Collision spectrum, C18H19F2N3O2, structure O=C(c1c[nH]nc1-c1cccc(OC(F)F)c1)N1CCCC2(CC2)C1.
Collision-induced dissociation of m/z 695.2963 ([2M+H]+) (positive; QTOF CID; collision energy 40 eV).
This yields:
348.1519 100
112.1128 9
280.1452 5
328.1461 5
308.1395 2
CCS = 247.0
